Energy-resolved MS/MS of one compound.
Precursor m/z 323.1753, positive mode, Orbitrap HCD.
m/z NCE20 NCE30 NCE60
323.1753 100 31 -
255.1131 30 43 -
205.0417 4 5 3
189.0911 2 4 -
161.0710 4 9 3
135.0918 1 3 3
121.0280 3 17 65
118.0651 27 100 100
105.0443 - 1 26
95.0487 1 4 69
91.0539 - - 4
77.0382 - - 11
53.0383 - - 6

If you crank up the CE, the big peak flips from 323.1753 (C20H23N2O2+) to 118.0651 (C8H8N+).
Adduct	[M+H]+
Fragments	255.1131 C15H15N2O2+; 121.0280 C7H5O2+; 118.0651 C8H8N+; 95.0487 C6H7O+; 77.0382 C6H5+
Formula	C20H22N2O2
Smiles	CC(=NNC(=O)c1ccc(OC2CCCC2)cc1)c1ccccc1
Name	4-(cyclopentyloxy)-N'-(1-phenylethylidene)benzohydrazide
